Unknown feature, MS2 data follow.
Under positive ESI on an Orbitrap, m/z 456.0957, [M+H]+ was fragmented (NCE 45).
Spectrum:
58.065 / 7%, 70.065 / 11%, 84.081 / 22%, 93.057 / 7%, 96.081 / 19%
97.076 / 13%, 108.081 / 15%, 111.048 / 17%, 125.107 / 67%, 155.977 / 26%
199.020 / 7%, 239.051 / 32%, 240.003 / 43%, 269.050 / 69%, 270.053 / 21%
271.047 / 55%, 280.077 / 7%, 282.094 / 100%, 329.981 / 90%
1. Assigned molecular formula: C20H20ClF2N3O3S
2. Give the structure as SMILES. O=C(c1cc(S(=O)(=O)Nc2ccccc2F)c(F)cc1Cl)N1CCN2CCCC2C1
